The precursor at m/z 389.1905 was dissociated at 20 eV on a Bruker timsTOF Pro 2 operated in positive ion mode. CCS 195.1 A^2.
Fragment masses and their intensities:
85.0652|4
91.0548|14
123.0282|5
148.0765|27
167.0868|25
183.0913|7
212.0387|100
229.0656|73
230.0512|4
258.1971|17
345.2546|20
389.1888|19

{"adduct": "[M+H]+", "formula": "C21H28N2O3S", "smiles": "CCCC(CCc1ccccc1)NS(=O)(=O)c1ccc(C)c(NC(C)=O)c1"}
